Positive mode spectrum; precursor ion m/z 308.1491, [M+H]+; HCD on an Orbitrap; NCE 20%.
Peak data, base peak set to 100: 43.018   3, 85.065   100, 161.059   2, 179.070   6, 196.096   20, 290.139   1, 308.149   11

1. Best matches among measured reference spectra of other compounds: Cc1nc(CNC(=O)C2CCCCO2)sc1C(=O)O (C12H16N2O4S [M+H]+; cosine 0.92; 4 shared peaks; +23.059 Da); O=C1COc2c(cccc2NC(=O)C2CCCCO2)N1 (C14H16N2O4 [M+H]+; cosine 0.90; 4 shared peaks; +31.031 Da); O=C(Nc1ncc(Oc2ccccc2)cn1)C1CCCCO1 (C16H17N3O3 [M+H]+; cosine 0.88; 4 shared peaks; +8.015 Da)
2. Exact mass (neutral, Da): 307.1420
3. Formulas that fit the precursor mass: C16H21NO5 (-0.5 ppm), C12H17F4N5 (-0.6 ppm), C9H21N7O3S (-2.7 ppm), C10H22N5O4P (+2.9 ppm); 13 CHNOPSFCl formulas within 5 ppm
4. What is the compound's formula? C16H21NO5
5. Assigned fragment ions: 196.096 C10H14NO3+; 179.070 C10H11O3+; 85.065 C5H9O+
6. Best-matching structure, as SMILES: c1(C(=O)O)ccc(CCNC(=O)C2(C)CCCO2)c(OC)c1
